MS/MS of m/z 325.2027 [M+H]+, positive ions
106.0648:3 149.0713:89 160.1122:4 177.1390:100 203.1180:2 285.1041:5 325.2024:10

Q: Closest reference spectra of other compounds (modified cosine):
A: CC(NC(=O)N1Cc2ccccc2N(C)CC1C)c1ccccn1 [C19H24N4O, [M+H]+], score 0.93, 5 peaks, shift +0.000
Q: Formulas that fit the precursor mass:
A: C16H33FOS2 (-0.8 ppm), C19H24N4O (+1.3 ppm), C15H29FO6 (+1.9 ppm), C9H25FN10S (-4.4 ppm), C18H29ClN2O (-4.4 ppm); 24 CHNOPSFCl formulas within 10 ppm
Q: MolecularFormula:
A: C19H24N4O
Q: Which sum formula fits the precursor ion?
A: C19H25N4O+
Q: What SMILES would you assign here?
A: CC1CN(C)c2ccccc2CN1C(=O)NCCc1ccccn1
Q: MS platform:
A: Bruker timsTOF Pro 2
Q: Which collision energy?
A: 20 eV
Q: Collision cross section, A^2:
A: 176.2
